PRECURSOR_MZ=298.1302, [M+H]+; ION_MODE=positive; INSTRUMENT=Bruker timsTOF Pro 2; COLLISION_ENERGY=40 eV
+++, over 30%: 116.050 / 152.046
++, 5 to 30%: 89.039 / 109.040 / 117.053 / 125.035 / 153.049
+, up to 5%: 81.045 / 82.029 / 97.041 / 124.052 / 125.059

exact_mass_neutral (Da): 297.1226
Exercise: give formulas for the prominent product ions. 152.046 C6H6N3O2+; 116.050 C8H6N+; 109.040 C5H5N2O+
Assigned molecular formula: C15H15N5O2
Note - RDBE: 11
Groups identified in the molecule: nitrile, urea, benzene ring
Compound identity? 3-[(4-cyanophenyl)methyl]-3-methyl-1-(4-methyl-3-oxo-3,4-dihydropyrazin-2-yl)urea
Elucidated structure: CN(Cc1ccc(C#N)cc1)C(=O)Nc1nccn(C)c1=O
